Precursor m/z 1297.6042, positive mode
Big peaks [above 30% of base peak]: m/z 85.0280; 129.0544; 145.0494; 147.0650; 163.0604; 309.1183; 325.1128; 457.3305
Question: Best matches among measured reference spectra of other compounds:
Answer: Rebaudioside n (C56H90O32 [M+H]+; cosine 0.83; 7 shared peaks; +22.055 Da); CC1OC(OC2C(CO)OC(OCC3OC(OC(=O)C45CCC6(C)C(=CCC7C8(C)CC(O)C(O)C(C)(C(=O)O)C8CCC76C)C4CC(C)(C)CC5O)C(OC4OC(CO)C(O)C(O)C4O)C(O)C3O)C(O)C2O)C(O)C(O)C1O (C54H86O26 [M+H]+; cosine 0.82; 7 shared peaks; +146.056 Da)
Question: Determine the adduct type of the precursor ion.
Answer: [M+H]+
Question: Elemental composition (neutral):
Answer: C60H96O30
Question: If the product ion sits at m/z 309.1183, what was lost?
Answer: C48H76O21
Question: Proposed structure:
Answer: CC1OC(OC2C(CO)OC(OCC3OC(OC(=O)C45CCC(C)(C)CC4C4=CCC6C7(C)CC(O)C(OC8OC(CO)C(O)C(O)C8O)C(C)(C(=O)O)C7CCC6(C)C4(C)CC5)C(OC4OC(CO)C(O)C(O)C4O)C(O)C3O)C(O)C2O)C(O)C(O)C1O
Question: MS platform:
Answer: Orbitrap ID-X
Question: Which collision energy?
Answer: NCE 20
